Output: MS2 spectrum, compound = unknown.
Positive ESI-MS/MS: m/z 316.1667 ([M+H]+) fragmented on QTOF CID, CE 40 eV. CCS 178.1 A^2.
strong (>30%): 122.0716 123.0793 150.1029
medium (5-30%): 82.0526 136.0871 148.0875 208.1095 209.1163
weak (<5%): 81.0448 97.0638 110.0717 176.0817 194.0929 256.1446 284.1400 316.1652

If [M+H]+ is correct, the neutral compound is 316.1667 - 1.0073 = 315.1594 Da.
33 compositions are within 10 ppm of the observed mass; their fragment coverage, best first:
C10H21N9OS +1.4 ppm, 100%
C17H21N3O3 +3.6 ppm, 100%
C11H22N7O2P +6.9 ppm, 100%
C12H19F2N7O -7.9 ppm, 100%
C10H18FN9O2 +8.5 ppm, 100%
Fragment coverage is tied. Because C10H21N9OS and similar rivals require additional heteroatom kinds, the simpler C17H21N3O3 is chosen (+3.6 ppm; RDBE 9).
Key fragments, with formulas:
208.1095 C10H14N3O2+, loss of C7H8O
194.0929 C9H12N3O2+, loss of C8H10O
150.1029 C8H12N3+, loss of C9H10O3
148.0875 C8H10N3+, loss of C9H12O3
136.0871 C7H10N3+, loss of C10H12O3
123.0793 C8H11O+, loss of C9H11N3O2
122.0716 C6H8N3+, loss of C11H14O3
97.0638 C6H9O+, loss of C11H13N3O2
So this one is methyl 3-[(4-methylphenoxy)methyl]-5H,6H,7H,8H,9H-[1,2,4]triazolo[4,3-a]azepine-7-carboxylate, C17H21N3O3, with SMILES COC(=O)C1CCc2nnc(COc3ccc(C)cc3)n2CC1.
